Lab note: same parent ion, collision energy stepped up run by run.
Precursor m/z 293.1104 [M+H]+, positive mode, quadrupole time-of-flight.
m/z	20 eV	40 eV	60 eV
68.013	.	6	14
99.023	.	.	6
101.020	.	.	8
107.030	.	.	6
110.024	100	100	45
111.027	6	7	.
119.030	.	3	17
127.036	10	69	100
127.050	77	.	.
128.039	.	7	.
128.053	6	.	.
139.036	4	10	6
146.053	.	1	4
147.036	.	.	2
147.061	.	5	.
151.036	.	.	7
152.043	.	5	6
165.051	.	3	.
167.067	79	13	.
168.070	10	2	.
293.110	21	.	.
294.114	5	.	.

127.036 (C7H5F2+) becomes the base peak at high energy, while 110.024 (C5H4NO2+) holds that role at low energy.
Fragments	167.067 C10H9F2+, 139.036 C8H5F2+, 127.050 C5H7N2O2+, 127.036 C7H5F2+, 119.030 C8H4F+, 110.024 C5H4NO2+, 68.013 C3H2NO+
Formula	C15H14F2N2O2
Smiles	C(=O)(NCC1(c2ccc(F)cc2F)CC1)c1ncoc1C
